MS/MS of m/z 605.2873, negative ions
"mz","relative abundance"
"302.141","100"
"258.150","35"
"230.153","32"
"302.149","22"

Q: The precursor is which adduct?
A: [2M-H]-
Q: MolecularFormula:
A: C17H21NO4
Q: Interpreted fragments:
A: 302.141 C17H20NO4-; 258.150 C16H20NO2-; 230.153 C15H20NO-
Q: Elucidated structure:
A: COc1ccccc1C(=O)N1CCC(C(=O)O)C2CCCC21
Q: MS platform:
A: Bruker timsTOF Pro 2
Q: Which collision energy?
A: 60 eV
Q: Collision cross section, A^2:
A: 244.5
